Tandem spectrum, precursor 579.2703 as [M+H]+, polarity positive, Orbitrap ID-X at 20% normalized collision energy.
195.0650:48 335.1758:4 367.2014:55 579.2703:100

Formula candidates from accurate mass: C32H38N2O8 (+0.4 ppm), C23H40F2N8O3S2 (-0.5 ppm), C21H43FN4O11S (-0.5 ppm), C23H44ClFN2O11 (+2.2 ppm), C28H37ClF6N4 (+3.3 ppm); 227 CHNOPSFCl formulas within 5 ppm
Formula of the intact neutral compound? C32H38N2O8
Index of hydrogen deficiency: 15
Assigned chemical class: Alkaloids and derivatives > Yohimbine alkaloids
What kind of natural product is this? Alkaloids > Tryptophan alkaloids
What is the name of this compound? Deserpidine
Putative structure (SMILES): COC1C(OC(=O)c2cc(OC)c(OC)c(OC)c2)CC2CN3CCc4c([nH]c5ccccc45)C3CC2C1C(=O)OC
Best-known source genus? Rauvolfia
